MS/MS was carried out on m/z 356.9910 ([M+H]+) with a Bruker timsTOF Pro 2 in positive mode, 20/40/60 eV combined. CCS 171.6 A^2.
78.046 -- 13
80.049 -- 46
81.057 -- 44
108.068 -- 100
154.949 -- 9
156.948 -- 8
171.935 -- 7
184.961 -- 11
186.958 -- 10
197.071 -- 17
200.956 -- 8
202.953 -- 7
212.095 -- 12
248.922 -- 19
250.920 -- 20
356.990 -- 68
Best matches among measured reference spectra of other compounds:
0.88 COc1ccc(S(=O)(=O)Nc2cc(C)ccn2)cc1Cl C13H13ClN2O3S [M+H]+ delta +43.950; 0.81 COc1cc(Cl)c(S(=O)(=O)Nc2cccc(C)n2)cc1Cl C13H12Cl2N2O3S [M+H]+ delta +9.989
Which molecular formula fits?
C13H13BrN2O3S
What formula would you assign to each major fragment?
248.922 C7H6BrO3S+; 184.961 C7H6BrO+; 154.949 C6H4Br+; 108.068 C6H8N2+; 80.049 C5H6N+; 78.046 C6H6+
Determine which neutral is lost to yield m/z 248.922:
C6H8N2
Report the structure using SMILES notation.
O(C)c1cc(S(=O)(=O)Nc2cccc(C)n2)ccc1Br
